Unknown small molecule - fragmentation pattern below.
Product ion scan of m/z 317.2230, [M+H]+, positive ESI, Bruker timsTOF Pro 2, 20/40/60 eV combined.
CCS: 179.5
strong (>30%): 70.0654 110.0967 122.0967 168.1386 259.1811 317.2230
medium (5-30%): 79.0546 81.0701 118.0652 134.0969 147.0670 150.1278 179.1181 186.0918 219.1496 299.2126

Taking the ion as [M+H]+, the neutral mass is 317.2230 - 1.0073 = 316.2157 Da.
The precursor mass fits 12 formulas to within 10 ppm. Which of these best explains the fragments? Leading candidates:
C16H29FN2O3 -1.6 ppm, 57%
C19H28N2O2 +2.0 ppm, 98%
C14H29ClN6 +4.7 ppm, 83%
C12H25FN8O +6.9 ppm, 93%
Fragment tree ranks C19H28N2O2 first (+2.0 ppm, RDBE 7).
MS2 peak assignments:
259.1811 C16H23N2O+, loss of C3H6O
219.1496 C13H19N2O+, loss of C6H10O
168.1386 C10H18NO+, loss of C9H11NO
122.0967 C8H12N+, loss of C11H17NO2
110.0967 C7H12N+, loss of C12H17NO2
81.0701 C6H9+, loss of C13H20N2O2
70.0654 C4H8N+, loss of C15H21NO2
The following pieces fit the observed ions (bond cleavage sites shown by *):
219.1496 *N(CC(=O)Nc1ccc(C)cc1C)C1CC1
168.1386 *CN(C1CC1)C1CCCCC1O
122.0967 *Nc1ccc(C)cc1C
81.0701 *C1CCCCC1*
The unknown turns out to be rac-2-{cyclopropyl[(1R,2R)-2-hydroxycyclohexyl]amino}-N-(2,4-dimethylphenyl)acetamide; its formula is C19H28N2O2 and its SMILES is Cc1ccc(NC(=O)CN(C2CC2)C2CCCCC2O)c(C)c1.
